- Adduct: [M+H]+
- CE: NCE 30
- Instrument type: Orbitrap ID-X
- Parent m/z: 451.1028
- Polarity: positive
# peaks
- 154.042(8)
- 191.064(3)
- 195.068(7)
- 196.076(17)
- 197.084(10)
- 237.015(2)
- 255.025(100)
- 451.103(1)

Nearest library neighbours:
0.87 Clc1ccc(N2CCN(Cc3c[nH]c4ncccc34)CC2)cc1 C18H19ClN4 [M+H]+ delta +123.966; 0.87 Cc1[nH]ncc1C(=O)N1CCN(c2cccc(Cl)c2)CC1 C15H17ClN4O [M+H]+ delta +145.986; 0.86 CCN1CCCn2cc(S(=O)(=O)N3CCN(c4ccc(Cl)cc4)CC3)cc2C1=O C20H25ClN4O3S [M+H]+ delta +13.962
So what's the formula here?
C20H23ClN4O2S2
Major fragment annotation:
255.025 C10H11N2O2S2+, 197.084 C10H14ClN2+, 195.068 C10H12ClN2+, 154.042 C8H9ClN+
Chemical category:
Diazinanes / Piperazines
What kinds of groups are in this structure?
aniline nitrogen, sulfonamide, benzene ring, piperazine, thiophene, pyrazole, aryl chloride
Assigned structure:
Cc1cc(-c2c(C)sc(C)c2S(=O)(=O)N2CCN(c3cccc(Cl)c3)CC2)n[nH]1
What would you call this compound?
1-(3-CHLOROPHENYL)-4-{[2,5-DIMETHYL-4-(3-METHYL-1H-PYRAZOL-5-YL)THIOPHEN-3-YL]SULFONYL}PIPERAZINE
